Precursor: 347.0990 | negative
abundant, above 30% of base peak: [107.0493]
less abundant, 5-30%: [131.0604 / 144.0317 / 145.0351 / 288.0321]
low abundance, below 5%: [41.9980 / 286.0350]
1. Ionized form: [M+Cl]-
2. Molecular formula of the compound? C18H20N2OS
3. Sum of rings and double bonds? 10
4. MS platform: Orbitrap ID-X
5. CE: NCE 60
